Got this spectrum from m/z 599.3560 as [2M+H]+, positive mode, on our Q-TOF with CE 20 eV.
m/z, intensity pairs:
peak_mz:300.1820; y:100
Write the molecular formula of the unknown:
C16H21N5O
Precursor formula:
C32H43N10O2+
Which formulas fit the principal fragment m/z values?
300.1820 C16H22N5O+
